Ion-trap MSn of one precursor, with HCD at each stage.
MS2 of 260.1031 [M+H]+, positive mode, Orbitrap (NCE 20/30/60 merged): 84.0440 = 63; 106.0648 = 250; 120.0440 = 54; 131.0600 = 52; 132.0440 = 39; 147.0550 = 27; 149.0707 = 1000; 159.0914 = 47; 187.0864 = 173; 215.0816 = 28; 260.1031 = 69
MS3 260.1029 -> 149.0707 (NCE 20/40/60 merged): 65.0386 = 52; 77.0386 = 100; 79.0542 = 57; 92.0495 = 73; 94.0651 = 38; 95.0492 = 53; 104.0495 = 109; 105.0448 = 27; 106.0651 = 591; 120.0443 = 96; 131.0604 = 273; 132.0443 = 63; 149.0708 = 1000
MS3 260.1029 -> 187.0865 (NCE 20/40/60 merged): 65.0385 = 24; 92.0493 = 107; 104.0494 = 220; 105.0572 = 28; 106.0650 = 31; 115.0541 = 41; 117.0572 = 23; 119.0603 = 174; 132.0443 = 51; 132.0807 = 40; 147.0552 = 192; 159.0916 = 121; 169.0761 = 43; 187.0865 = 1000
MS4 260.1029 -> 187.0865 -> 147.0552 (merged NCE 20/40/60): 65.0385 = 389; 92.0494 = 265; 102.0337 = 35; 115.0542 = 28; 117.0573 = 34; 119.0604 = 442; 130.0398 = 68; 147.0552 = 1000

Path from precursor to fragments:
C13H14N3O3+ -(C5H5NO2)-> C8H9N2O+
C13H14N3O3+ -(C2H3NO2)-> C11H11N2O+ -(C3H4)-> C8H7N2O+
FORMULA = C13H13N3O3
SMILES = Nc1ccc2c(c1)C(=O)N(C1CCC(=O)NC1=O)C2
